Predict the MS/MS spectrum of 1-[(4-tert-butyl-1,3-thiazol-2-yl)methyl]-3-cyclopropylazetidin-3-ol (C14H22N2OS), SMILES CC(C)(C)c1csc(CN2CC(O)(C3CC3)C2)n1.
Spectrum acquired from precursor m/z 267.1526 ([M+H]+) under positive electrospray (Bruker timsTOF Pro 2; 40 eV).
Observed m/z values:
|m/z|abundance|Annotation|
|---:|---:|---:|
|77.0385|0.06|C6H5+|
|79.0540|0.08|C6H7+|
|81.0573|0.09|C5H7N+|
|83.0492|0.12|C5H7O+|
|93.0698|0.11|C7H9+|
|94.0652|0.27|C6H8N+|
|96.0810|0.36|C6H10N+|
|98.0967|0.11|C6H12N+|
|99.0264|0.17||
|108.0815|0.09|C7H10N+|
|113.0420|0.29||
|126.0917|1.00|C7H12NO+|
|127.0547|0.10||
|139.0451|0.07|C7H9NS+|
|142.0688|0.20|C7H12NS+|
|154.0691|0.57|C8H12NS+|
